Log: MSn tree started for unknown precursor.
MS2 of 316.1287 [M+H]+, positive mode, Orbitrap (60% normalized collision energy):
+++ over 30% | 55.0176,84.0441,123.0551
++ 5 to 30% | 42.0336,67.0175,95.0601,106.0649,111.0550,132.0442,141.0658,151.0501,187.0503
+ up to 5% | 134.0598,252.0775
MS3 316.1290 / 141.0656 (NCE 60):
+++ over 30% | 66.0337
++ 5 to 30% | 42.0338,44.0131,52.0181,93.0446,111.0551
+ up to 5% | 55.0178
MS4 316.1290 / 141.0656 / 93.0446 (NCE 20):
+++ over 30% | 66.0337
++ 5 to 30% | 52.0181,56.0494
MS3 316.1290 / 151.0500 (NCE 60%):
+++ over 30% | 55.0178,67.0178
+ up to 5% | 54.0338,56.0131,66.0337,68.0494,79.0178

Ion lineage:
C16H18N3O4+, minus C9H11NO2 gives C7H7N2O2+
Question: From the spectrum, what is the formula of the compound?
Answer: C16H17N3O4
Question: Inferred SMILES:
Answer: CCOC(=O)c1ccccc1NC(=O)Cn1cnc(C)cc1=O
